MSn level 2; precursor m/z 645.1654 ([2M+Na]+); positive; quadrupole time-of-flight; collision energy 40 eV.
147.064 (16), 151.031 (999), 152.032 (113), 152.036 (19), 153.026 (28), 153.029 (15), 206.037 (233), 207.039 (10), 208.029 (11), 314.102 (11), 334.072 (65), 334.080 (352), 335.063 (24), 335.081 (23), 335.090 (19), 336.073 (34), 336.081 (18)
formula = C12H17N5OS2
fragments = 206.037 C7H9N3NaOS+; 151.031 C5H8N2NaS+
smiles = CN(Cc1cscn1)C(=O)Nc1nnc(C(C)(C)C)s1
